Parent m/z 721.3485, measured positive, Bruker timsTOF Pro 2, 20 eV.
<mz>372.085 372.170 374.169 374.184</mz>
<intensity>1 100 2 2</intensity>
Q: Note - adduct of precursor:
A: [2M+Na]+
Q: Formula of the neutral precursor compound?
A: C18H24FN3O3
Q: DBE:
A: 8
